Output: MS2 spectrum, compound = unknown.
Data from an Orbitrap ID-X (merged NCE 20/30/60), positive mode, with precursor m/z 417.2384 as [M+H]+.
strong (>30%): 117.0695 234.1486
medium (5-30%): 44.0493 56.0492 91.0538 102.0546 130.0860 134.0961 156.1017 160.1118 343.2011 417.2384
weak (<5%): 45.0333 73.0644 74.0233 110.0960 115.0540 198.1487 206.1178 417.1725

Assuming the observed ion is [M+H]+, M is 417.2384 - 1.0073 = 416.2311 Da.
Filtering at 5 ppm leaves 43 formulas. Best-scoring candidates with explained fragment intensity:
C23H32N2O5 0.0 ppm, 100%
C16H32N8O3S -1.6 ppm, 100%
C18H33ClN6O3 +2.1 ppm, 100%
Fragment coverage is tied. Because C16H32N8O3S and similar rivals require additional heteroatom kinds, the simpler C23H32N2O5 is chosen (0.0 ppm; RDBE 9).
Fragment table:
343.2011 C20H27N2O3+, loss of C3H6O2
234.1486 C14H20NO2+, loss of C9H13NO3
130.0860 C6H12NO2+, loss of C17H21NO3
117.0695 C9H9+, loss of C14H24N2O5
102.0546 C4H8NO2+, loss of C19H25NO3
91.0538 C7H7+, loss of C16H26N2O5; benzyl/tropylium
56.0492 C3H6N+, loss of C20H27NO5
Which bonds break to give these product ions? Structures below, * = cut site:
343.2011 *C(CCc1ccccc1)NC(C)C(=O)N1C(C(=O)O)CC2CCCC21
234.1486 *C(C)NC(CCc1ccccc1)C(=O)OCC
117.0695 *C(*)CCc1ccccc1
102.0546 *NC(*)C(=O)OCC
Spectrum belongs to Ramipril (Altace) (C23H32N2O5); structure given as CCOC(=O)C(CCc1ccccc1)NC(C)C(=O)N1C(C(=O)O)CC2CCCC21.
Predicted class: Amino acids, peptides, and analogues
